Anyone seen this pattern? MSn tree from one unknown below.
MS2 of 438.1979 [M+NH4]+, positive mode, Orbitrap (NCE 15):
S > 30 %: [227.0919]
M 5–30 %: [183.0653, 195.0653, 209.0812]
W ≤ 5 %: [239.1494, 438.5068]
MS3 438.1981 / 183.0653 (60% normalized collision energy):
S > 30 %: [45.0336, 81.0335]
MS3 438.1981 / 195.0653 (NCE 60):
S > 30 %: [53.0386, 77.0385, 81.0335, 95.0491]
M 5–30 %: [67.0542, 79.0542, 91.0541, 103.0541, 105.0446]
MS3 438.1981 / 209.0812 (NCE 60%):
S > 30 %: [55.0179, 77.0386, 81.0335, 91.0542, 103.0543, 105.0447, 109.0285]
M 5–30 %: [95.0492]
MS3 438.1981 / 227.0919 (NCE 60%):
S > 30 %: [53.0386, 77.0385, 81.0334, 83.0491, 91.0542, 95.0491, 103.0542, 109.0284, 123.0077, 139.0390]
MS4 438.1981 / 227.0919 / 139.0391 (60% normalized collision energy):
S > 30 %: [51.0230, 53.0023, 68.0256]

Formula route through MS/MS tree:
C18H32NO11+, minus C9H21NO7 gives C9H11O4+
C18H32NO11+, minus C8H21NO7 gives C10H11O4+
C18H32NO11+, minus C7H19NO7 gives C11H13O4+
C18H32NO11+, minus C7H17NO6 gives C11H15O5+, minus C4H8O2 gives C7H7O3+
Q: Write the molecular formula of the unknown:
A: C18H28O11
Q: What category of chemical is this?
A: Carbohydrates and carbohydrate conjugates
Q: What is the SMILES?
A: COC(=O)C1=COC(OC2OC(CO)C(O)C(O)C2O)C2C(C)OC(OC)CC12
